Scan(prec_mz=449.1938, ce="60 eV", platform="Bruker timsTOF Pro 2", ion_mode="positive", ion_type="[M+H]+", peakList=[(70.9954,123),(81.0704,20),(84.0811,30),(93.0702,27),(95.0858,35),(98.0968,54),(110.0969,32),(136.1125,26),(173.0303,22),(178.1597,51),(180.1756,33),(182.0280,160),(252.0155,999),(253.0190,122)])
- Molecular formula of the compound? C23H32N2O3S2
- Contained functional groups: alcohol, tertiary amine, benzene ring, piperidine, thiazole
- SMILES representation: CC1CCC(O)C(C2CCCCN2Cc2csc(-c3ccc(S(C)(=O)=O)cc3)n2)C1
